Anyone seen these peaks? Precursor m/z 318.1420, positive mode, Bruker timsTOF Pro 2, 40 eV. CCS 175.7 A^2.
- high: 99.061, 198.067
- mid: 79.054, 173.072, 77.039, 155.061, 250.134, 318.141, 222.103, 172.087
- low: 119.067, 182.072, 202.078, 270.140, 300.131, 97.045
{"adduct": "[M+H]+", "precursor_ion": "C17H18F2N3O+", "fragments": "250.134 C16H16N3+; 222.103 C14H12N3+; 198.067 C11H8N3O+; 173.072 C10H9N2O+; 155.061 C10H7N2+; 99.061 C6H8F+; 79.054 C6H7+; 77.039 C6H5+", "diagnostic_ions": "77.039 = phenyl", "formula": "C17H17F2N3O", "rdbe": "10", "groups": "amide, benzene ring", "smiles": "c1ccccc1-c1ccc(NC(=O)C2(C(F)F)CCCC2)nn1"}
